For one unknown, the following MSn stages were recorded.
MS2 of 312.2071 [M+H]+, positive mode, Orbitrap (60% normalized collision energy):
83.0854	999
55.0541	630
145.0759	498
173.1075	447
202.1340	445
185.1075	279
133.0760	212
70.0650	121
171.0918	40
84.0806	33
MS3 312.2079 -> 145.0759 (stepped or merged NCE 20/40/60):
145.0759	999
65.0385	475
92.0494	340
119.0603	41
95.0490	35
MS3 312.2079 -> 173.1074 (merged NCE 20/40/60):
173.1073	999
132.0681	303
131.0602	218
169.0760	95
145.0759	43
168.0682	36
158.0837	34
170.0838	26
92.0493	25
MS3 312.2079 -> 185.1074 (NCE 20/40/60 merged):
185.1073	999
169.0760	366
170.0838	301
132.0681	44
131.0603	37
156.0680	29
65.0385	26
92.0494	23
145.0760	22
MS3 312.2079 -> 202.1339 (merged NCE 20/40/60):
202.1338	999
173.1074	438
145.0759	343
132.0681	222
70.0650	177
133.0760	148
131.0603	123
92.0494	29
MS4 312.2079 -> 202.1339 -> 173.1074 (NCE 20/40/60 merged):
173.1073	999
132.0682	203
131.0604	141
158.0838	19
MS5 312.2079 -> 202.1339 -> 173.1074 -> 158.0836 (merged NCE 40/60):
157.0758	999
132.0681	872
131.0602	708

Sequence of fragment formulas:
C19H26N3O+ -(C10H17NO)-> C9H9N2+
C19H26N3O+ -(C8H13NO)-> C11H13N2+
C19H26N3O+ -(C7H13NO)-> C12H13N2+
C19H26N3O+ -(C7H10O)-> C12H16N3+ -(CH3N)-> C11H13N2+ -(CH3)-> C10H10N2+
Formula: C19H25N3O
Smiles: O=C(C1CCCCC1)N1CCCC(c2nc3ccccc3[nH]2)C1
